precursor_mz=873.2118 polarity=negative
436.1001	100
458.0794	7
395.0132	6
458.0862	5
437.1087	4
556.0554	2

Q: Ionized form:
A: [2M-H]-
Q: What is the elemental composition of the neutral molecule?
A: C19H23N3O5S2
Q: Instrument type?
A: Bruker timsTOF Pro 2
Q: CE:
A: 20 eV
